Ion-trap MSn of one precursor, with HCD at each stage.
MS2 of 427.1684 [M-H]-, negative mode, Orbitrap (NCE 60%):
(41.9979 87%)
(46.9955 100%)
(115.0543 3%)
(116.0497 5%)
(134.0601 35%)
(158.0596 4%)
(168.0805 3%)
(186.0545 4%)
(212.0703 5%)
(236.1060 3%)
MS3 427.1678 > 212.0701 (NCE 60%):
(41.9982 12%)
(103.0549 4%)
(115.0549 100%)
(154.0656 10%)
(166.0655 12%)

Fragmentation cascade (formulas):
C23H27N2O4S- -(C10H17NO2S)-> C13H10NO2-
- Deduce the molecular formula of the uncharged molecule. C23H28N2O4S
- Report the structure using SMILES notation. COC(=O)C(CCSC)NC(=O)C(Cc1ccccc1)NC(=O)c1ccc(C)cc1
